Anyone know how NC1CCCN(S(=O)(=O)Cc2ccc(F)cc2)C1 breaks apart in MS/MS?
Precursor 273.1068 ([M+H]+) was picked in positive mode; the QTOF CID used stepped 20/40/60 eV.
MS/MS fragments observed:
109.0453	100	C7H6F+
192.1189	15
147.0590	11	C5H11N2OS+
83.0294	10
118.0326	5	C4H8NOS+
84.0810	4	C5H10N+
129.0486	4	C5H9N2S+
273.1076	3	C12H18FN2O2S+
Ion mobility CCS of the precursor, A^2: 161.7
